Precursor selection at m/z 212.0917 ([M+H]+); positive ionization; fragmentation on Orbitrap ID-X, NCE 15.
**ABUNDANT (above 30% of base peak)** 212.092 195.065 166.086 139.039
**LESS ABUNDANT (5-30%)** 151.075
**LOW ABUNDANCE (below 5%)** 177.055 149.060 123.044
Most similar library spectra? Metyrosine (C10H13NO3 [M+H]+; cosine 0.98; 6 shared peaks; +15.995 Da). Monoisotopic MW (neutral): 211.0845. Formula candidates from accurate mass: C10H13NO4 (-0.2 ppm), C8H15F2NOS (+0.9 ppm), C5H14ClN5O2 (+3.9 ppm). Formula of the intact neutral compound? C10H13NO4. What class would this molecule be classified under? Phenylpropanoic acids. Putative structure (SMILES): CC(N)(Cc1ccc(O)c(O)c1)C(=O)O. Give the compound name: methyldopa.
